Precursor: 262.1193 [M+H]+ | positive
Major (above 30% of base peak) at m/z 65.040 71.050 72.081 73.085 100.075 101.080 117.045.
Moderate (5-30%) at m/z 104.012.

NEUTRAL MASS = 261.1113
FORMULA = C13H15N3O3
SMILES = c1ccc(-c2noc(CNC3CCOC3)n2)cc1O
INSTRUMENT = Bruker timsTOF Pro 2
COLLISION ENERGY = 60 eV
CCS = 159.8
